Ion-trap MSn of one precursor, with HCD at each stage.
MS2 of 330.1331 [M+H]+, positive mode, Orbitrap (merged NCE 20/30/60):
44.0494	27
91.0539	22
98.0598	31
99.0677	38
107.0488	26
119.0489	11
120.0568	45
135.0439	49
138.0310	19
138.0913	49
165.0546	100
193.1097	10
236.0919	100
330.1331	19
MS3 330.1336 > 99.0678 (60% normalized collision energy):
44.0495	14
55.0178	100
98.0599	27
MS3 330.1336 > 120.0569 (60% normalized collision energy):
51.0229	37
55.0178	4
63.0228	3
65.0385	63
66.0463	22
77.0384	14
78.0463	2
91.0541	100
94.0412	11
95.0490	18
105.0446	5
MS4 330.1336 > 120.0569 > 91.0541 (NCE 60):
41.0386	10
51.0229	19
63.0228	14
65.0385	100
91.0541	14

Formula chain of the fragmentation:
C18H20NO5+ -(C13H11O4)-> C5H9NO+
C18H20NO5+ -(C10H12NO4)-> C8H8O+ -(CHO)-> C7H7+
formula	C18H19NO5
smiles	CC(Oc1ccc2c(c1)OCO2)C(=O)NCCOc1ccccc1
